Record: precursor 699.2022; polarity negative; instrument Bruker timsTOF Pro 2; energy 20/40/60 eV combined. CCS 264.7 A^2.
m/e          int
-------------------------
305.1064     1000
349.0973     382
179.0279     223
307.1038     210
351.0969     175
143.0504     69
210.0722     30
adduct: [2M-H]-
neutral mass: 350.1033
formula: C17H19ClN2O4
groups: carboxylic acid, amide, benzene ring, aryl chloride
smiles: Cc1noc(C)c1N(C)C(=O)CC(C)(C(=O)O)c1ccc(Cl)cc1
name: 2-(4-chlorophenyl)-3-[(3,5-dimethyl-1,2-oxazol-4-yl)(methyl)carbamoyl]-2-methylpropanoic acid
